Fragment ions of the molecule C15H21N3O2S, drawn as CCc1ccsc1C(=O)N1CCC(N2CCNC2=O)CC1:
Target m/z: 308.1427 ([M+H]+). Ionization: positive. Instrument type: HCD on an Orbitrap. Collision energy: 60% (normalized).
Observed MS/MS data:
44.9792	4
55.0176	16	C3H3O+
67.0539	12	C5H7+
77.0382	3	C6H5+
78.0461	3	C6H6+
79.0539	3	C6H7+
87.0549	2	C3H7N2O+
95.0488	11	C6H7O+
97.0103	22	C5H5S+
105.0444	2	C6H5N2+
106.0409	4
111.0259	41	C6H7S+
121.0103	5	C7H5S+
125.0706	3	C6H9N2O+
139.0208	100	C7H7OS+
